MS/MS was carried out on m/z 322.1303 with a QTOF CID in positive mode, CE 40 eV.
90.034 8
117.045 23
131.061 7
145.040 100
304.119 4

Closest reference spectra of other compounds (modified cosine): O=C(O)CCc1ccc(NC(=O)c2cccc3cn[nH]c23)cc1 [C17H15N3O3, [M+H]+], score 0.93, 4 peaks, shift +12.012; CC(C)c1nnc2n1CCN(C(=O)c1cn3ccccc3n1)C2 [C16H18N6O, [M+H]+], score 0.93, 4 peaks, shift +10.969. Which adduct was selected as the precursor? [M+H]+. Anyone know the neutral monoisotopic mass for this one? 321.1226. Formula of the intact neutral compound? C17H15N5O2. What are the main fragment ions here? 304.119 C17H14N5O+; 145.040 C8H5N2O+; 131.061 C8H7N2+; 117.045 C7H5N2+. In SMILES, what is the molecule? Cc1ccc(-c2n[nH]c(NC(=O)c3cccc4cn[nH]c34)c2C)o1.
